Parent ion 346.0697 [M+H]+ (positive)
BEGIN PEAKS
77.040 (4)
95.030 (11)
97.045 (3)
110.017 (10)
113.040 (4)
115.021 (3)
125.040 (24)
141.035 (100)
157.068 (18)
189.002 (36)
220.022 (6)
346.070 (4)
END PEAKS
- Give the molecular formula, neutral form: C13H16FN3O3S2
- Candidate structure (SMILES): COc1ccc(S(=O)(=O)Nc2nnc(C(C)(C)C)s2)c(F)c1
- Identity: N-(5-tert-butyl-1,3,4-thiadiazol-2-yl)-2-fluoro-4-methoxybenzene-1-sulfonamide
- Instrument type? Bruker timsTOF Pro 2
- CE: 40 eV
- Collision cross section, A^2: 175.1
